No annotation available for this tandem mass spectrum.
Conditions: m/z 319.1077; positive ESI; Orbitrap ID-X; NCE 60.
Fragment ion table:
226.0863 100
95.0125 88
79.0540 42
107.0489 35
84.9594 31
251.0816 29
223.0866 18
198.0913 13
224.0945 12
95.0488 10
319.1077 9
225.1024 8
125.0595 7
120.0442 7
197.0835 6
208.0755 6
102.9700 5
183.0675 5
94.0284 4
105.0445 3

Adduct [M+H]+ -> M = 319.1077 - 1.0073 = 318.1004 Da
Got 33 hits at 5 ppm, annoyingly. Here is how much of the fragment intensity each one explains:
C19H14N2O3 -0.1 ppm, 92%
C9H12F2N8O3 +1.2 ppm, 92%
C11H18N4O5S +2.0 ppm, 92%
C13H15N6O2P +3.2 ppm, 92%
Result: C19H14N2O3 (-0.1 ppm, RDBE 14). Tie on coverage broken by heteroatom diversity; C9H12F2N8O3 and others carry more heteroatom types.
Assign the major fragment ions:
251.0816 C15H11N2O2+, loss of C4H4O
224.0945 C14H12N2O+, loss of C5H3O2
223.0866 C14H11N2O+, loss of C5H4O2
95.0125 C5H3O2+, loss of C14H12N2O
79.0540 C6H7+, loss of C13H8N2O3
Substructure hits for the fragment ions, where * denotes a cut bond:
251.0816 *C(=O)Nc1ccc(-c2nc3ccc(C)cc3o2)cc1
224.0945 *Nc1ccc(-c2nc3ccc(C)cc3o2)cc1
223.0866 *Nc1ccc(-c2nc3ccc(C)cc3o2)cc1
95.0125 *C(=O)c1ccco1
Output: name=N-[4-(6-methyl-1,3-benzoxazol-2-yl)phenyl]-2-furamide; formula=C19H14N2O3; smiles=Cc1ccc2nc(-c3ccc(NC(=O)c4ccco4)cc3)oc2c1
